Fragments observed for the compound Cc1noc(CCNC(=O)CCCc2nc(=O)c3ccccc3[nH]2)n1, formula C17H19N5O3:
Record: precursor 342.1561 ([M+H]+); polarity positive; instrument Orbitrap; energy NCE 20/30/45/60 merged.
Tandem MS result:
large: 342.155 [C17H20N5O3+] / 215.082 [C12H11N2O2+] / 187.086 [C11H11N2O+]
medium: 111.055 [C5H7N2O+] / 96.044 [C5H6NO+] / 55.018 [C3H3O+]
small: 286.085 / 259.116 / 173.071 [C10H9N2O+] / 161.071 [C9H9N2O+]
